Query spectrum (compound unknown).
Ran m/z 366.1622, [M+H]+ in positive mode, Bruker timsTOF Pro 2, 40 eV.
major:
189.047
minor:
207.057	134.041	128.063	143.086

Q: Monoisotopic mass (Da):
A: 365.1540
Q: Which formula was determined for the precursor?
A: C21H21FN3O2+
Q: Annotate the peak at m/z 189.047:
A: C10H6FN2O+
Q: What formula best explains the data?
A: C21H20FN3O2
Q: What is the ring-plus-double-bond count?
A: 13
Q: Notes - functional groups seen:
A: amide; benzene ring; pyrazole; aryl fluoride
Q: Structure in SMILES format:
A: O=C(NCC1CCOC1c1ccccc1)c1cc(-c2ccc(F)cc2)[nH]n1
